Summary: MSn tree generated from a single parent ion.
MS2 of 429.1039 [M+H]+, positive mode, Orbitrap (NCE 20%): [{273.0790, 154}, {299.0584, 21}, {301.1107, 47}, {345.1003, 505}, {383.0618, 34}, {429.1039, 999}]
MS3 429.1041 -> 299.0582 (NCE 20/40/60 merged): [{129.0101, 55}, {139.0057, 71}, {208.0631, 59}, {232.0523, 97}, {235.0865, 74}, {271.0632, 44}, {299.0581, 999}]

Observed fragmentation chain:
C22H22ClN2O3S+ -(C6H10OS)-> C16H12ClN2O2+
Elemental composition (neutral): C22H21ClN2O3S. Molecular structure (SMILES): CCOC(=O)C1=C(N)N(c2ccc(Cl)cc2)C2=C(C(=O)CCC2)C1c1cccs1. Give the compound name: ethyl 2-amino-1-(4-chlorophenyl)-5-oxo-4-(2-thienyl)-1,4,5,6,7,8-hexahydro-3-quinolinecarboxylate.
